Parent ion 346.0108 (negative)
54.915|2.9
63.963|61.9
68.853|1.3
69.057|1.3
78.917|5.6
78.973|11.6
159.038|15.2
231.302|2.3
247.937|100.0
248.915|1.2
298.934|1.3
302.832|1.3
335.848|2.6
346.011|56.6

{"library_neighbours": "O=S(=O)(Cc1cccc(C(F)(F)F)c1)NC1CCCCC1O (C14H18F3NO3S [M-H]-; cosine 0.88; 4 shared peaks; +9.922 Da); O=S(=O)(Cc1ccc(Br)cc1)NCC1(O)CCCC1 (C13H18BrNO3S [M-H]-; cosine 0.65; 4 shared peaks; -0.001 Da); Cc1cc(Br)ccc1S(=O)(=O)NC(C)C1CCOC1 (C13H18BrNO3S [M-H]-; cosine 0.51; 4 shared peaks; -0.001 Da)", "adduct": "[M-H]-", "formula": "C13H18BrNO3S", "fragments": "247.937 C7H7BrNO2S-; 78.973 HNO2S-; 63.963 O2S-", "smiles": "O=S(=O)(Cc1ccc(Br)cc1)NC1CCCCC1O", "instrument": "Bruker timsTOF Pro 2", "collision_energy": "40 eV", "ccs": "170.9"}
